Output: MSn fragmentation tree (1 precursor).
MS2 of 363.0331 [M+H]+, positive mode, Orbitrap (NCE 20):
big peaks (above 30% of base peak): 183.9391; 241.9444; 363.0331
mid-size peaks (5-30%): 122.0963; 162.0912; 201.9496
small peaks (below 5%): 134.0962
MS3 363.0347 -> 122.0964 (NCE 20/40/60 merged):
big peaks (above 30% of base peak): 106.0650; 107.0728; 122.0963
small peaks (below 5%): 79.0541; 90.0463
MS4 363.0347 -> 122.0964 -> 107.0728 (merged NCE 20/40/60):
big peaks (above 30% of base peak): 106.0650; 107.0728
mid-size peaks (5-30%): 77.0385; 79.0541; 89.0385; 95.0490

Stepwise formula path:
C16H16BrN2O3+ -(C8H4BrNO3)-> C8H12N+ -(CH3)-> C7H9N+
{"formula": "C16H15BrN2O3", "smiles": "Cc1cccc(N(C)C(=O)COC(=O)c2cncc(Br)c2)c1"}
